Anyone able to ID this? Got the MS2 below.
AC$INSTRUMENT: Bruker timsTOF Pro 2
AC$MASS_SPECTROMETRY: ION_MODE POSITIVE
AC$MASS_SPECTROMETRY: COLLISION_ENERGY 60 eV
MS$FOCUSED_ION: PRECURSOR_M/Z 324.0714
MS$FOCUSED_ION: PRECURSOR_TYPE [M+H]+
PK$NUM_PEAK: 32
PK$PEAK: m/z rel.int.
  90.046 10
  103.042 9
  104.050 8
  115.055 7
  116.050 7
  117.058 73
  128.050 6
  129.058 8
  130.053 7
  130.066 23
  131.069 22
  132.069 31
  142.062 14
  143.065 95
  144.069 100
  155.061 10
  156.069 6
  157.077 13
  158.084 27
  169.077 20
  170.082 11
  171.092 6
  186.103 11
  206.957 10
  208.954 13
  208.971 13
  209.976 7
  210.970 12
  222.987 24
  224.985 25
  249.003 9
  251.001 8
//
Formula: C14H18BrN3O
Smiles: CC(CO)N1CCN(c2ccc(Br)cc2C#N)CC1
